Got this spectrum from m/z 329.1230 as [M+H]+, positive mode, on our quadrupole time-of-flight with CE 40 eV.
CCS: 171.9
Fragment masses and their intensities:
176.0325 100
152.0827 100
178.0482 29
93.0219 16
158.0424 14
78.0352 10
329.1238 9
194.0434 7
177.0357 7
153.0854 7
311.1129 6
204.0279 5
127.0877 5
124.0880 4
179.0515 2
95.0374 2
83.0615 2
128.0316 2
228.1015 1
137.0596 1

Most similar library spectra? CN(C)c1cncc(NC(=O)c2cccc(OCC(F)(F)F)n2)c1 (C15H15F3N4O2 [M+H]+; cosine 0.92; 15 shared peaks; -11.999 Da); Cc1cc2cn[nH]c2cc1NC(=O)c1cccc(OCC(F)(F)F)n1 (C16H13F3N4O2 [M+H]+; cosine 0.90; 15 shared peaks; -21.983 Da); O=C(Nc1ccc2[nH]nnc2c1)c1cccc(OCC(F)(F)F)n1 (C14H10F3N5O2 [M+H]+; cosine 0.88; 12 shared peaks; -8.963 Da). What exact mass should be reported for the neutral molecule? 328.1147. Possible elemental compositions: C15H19F2N2O2P (+1.5 ppm), C11H17ClN8O2 (-1.8 ppm), C14H15F3N4O2 (+3.1 ppm); 59 CHNOPSFCl formulas within 10 ppm. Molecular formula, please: C14H15F3N4O2. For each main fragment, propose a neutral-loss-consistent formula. 311.1129 C14H14F3N4O+, 204.0279 C8H5F3NO2+, 178.0482 C7H7F3NO+, 176.0325 C7H5F3NO+. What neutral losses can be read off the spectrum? H2O (water) to 311.1129. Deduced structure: Cc1nn(C)c(NC(=O)c2cccc(OCC(F)(F)F)n2)c1C.
